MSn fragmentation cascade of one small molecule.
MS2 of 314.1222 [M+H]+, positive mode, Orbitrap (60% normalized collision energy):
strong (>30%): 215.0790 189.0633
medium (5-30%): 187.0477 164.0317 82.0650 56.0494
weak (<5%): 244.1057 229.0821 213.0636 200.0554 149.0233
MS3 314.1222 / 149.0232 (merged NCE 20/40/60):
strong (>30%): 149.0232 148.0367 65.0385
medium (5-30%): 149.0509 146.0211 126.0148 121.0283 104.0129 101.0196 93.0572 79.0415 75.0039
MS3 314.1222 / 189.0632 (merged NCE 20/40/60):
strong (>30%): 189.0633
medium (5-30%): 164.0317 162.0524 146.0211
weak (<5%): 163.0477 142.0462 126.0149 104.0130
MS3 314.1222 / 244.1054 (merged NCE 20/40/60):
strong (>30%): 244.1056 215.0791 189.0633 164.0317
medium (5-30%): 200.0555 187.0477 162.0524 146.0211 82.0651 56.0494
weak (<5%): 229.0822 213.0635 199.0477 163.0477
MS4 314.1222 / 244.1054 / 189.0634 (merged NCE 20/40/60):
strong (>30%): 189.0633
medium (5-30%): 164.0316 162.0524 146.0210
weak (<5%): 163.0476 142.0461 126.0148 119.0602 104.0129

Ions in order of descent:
C13H15F3N5O+, minus C5H7N3O gives C8H8F3N2+
C13H15F3N5O+, minus C2H2N2O gives C11H13F3N3+, minus C3H5N gives C8H8F3N2+
formula: C13H14F3N5O
smiles: FC(F)(F)c1ccc(N2CCN(Cc3nnco3)CC2)nc1
